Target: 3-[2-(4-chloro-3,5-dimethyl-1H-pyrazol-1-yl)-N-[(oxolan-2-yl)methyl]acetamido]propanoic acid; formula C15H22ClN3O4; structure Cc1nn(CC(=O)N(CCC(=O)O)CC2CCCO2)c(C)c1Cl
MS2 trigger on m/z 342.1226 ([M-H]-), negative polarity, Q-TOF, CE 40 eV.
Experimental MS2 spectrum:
102.010 3
102.013 2
129.024 10 C5H6ClN2-
143.038 100 C6H8ClN2-
172.098 76 C8H14NO3-
270.102 23 C12H17ClN3O2-
CCS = 182.9
